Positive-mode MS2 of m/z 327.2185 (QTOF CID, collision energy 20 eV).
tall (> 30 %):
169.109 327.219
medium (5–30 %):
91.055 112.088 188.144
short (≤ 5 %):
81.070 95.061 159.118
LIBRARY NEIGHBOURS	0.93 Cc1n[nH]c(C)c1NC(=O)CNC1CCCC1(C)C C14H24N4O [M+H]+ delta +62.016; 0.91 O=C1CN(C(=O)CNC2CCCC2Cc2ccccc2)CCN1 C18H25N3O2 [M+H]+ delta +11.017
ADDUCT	[M+H]+
FORMULA	C19H26N4O
FRAGMENTS	188.144 C13H18N+; 169.109 C7H13N4O+; 159.118 C12H15+; 112.088 C5H10N3+; 91.055 C7H7+
GROUPS	amide; secondary amine; benzene ring; pyrazole
SMILES	Cc1n[nH]c(C)c1NC(=O)CNC1CCCC1Cc1ccccc1
